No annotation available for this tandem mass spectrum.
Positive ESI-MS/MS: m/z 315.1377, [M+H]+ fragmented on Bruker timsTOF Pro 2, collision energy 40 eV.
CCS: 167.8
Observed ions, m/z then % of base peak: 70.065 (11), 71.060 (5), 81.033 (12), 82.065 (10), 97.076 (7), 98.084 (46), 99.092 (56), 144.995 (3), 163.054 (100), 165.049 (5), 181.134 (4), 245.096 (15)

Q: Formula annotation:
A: C14H22N2O4S
Q: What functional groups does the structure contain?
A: amide, sulfonamide, furan
Q: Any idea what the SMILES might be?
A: Cc1ccc(S(=O)(=O)N2CCCN(C(=O)C(C)C)CC2)o1
